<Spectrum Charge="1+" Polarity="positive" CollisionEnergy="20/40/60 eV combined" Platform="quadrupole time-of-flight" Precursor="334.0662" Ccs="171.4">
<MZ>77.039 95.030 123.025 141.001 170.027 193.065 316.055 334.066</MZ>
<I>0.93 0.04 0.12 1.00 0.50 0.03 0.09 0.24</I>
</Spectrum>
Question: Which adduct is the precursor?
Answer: [M+H]+
Question: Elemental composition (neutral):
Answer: C15H12FN3O3S
Question: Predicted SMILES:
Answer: O=S(=O)(NCc1noc(-c2cccc(F)c2)n1)c1ccccc1
